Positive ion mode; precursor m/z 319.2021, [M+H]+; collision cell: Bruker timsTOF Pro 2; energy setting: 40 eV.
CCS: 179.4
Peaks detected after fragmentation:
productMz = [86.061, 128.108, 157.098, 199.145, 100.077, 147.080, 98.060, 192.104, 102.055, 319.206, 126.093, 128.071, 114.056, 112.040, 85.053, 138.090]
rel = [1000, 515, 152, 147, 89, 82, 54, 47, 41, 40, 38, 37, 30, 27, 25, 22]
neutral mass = 318.1943
precursor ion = C18H27N2O3+
fragments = 199.145 C10H19N2O2+, 192.104 C11H14NO2+, 157.098 C7H13N2O2+, 147.080 C10H11O+, 128.108 C7H14NO+, 100.077 C5H10NO+, 98.060 C5H8NO+, 86.061 C4H8NO+
formula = C18H26N2O3
rdbe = 7
smiles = c1cc2c(cc1C)CN(C(=O)C1CN(C(C)C)CCO1)CCO2
